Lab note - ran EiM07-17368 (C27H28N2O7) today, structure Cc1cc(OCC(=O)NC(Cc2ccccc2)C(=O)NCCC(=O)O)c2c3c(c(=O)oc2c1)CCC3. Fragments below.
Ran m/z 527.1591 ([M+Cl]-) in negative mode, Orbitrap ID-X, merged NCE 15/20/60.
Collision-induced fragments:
MINOR, 0-5%:
146.0603
MODERATE, 5-30%:
214.0867	491.1802
MAJOR, 30-100%:
215.0705
